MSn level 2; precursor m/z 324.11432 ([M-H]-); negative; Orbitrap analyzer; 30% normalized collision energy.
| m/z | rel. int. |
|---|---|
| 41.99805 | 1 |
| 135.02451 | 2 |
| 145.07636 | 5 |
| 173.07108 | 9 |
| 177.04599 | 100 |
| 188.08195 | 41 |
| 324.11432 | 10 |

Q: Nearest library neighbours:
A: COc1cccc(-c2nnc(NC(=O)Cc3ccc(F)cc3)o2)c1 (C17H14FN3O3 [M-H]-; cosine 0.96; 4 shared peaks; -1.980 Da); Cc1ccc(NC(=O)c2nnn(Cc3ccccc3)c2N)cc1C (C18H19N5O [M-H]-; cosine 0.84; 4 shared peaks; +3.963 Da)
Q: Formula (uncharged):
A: C18H16FN3O2
Q: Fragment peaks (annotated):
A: 188.08195 C10H10N3O-, 173.07108 C10H9N2O-, 145.07636 C9H9N2-
Q: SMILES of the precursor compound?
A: Cc1ccc(C)c(-c2nnc(NC(=O)Cc3ccc(F)cc3)o2)c1
